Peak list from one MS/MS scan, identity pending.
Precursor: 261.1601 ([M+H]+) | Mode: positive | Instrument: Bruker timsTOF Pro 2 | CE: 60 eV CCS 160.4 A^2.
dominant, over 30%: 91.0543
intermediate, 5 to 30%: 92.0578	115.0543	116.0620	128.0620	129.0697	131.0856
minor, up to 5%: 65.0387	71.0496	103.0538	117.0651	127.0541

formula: C15H20N2O2
smiles: CC1c2ccccc2CC1NC(=O)NC1CCOC1
name: 3-[(1RS,2SR)-1-methyl-2,3-dihydro-1H-inden-2-yl]-1-[(3R)-oxolan-3-yl]urea
